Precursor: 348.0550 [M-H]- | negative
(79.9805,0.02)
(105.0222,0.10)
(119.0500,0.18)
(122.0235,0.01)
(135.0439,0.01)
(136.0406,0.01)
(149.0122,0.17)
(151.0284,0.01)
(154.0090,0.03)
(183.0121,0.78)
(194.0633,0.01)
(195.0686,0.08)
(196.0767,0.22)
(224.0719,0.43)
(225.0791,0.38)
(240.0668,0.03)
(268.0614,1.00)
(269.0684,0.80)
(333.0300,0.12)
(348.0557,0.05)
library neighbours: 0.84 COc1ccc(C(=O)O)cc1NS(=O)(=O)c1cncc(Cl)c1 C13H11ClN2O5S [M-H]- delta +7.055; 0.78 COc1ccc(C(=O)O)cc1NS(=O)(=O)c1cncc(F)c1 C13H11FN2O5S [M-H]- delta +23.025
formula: C16H15NO6S
smiles: COc1ccc(C(=O)O)cc1NS(=O)(=O)c1ccc2c(c1)COC2
name: 3-(1,3-dihydro-2-benzofuran-5-sulfonamido)-4-methoxybenzoic acid
instrument: Bruker timsTOF Pro 2
collision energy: 40 eV
ccs: 178.3
